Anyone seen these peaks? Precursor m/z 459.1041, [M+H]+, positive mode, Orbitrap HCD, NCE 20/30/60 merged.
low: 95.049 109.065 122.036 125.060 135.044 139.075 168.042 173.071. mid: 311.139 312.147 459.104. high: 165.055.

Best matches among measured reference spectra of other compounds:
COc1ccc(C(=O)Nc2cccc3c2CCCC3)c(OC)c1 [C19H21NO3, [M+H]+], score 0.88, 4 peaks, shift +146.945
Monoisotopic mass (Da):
458.0970
Deduce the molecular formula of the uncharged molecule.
C22H22N2O5S2
Formula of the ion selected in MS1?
C22H23N2O5S2+
Fragment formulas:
312.147 C18H20N2O3+; 311.139 C18H19N2O3+; 165.055 C9H9O3+; 139.075 C8H11O2+
Connectivity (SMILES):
COc1ccc(C(=O)Nc2ccc3c(c2)N(S(=O)(=O)c2cccs2)CCC3)c(OC)c1
